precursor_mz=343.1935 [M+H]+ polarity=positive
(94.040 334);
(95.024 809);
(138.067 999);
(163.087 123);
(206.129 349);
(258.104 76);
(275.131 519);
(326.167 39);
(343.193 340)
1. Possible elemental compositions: C10H26N6O7 (-0.2 ppm), C19H23FN4O (+1.9 ppm), C17H28FN2O2P (-3.0 ppm), C14H32ClN2O3P (+6.8 ppm), C16H27FN4OS (-8.0 ppm); 42 CHNOPSFCl formulas within 10 ppm
2. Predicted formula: C19H23FN4O
3. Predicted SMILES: O=C(c1ccnn1C1CCCC1)N1CCNCC1c1cccc(F)c1
4. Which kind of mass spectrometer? Bruker timsTOF Pro 2
5. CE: 20/40/60 eV combined
6. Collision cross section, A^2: 188.9
